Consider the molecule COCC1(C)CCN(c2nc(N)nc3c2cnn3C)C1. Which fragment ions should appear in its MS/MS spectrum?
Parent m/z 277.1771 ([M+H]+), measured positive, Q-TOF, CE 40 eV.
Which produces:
dominant (above 30% of base peak): 177.0886
intermediate (5-30%): 123.0669,148.0622,165.0885,202.0988,217.1197,245.1509,277.1770
minor (below 5%): 79.0538,81.0697,189.0889,200.0935,201.0909,203.1039,213.1005,215.1036,228.1242,230.1272,231.1356,243.1348
Ion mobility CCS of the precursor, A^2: 165.6
